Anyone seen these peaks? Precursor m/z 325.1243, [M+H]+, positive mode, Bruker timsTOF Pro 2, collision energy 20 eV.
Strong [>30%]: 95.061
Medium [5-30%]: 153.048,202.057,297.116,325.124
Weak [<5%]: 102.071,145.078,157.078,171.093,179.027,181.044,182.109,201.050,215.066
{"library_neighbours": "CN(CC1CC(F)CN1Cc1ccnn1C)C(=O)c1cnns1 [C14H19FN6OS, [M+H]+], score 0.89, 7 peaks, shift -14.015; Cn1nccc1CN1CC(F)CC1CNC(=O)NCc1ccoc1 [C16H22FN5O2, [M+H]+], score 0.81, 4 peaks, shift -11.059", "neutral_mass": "324.1169", "candidate_formulas": "C13H17FN6OS (+0.5 ppm), C15H18ClFN4O (+5.3 ppm), C11H21ClN4O5 (-9.3 ppm); 59 CHNOPSFCl formulas within 10 ppm", "formula": "C13H17FN6OS", "fragments": "179.027 C8H7N2OS+, 157.078 C7H10FN2O+, 95.061 C5H7N2+", "smiles": "Cn1nccc1CN1CC(F)CC1CNC(=O)c1cnns1"}
